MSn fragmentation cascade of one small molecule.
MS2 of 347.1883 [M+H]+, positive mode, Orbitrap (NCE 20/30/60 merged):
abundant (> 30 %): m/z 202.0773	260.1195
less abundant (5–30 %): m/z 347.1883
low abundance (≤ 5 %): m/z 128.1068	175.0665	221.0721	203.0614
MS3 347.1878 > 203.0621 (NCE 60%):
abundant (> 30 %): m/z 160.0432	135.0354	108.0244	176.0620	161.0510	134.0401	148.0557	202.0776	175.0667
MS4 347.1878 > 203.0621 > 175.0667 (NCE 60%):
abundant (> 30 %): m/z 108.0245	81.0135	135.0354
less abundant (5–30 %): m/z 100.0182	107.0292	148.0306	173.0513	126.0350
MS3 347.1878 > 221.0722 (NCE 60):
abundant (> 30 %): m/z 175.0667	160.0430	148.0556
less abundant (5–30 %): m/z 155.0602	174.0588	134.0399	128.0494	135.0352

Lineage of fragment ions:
C18H24FN4O2+ -(C7H16N2O)-> C11H8FN2O+ -(CO)-> C10H8FN2+
{"formula": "C18H23FN4O2", "name": "7-fluoro-2,3-dimethyl-N-[1-(morpholin-4-yl)propan-2-yl]quinoxaline-5-carboxamide", "smiles": "Cc1nc2cc(F)cc(C(=O)NC(C)CN3CCOCC3)c2nc1C"}
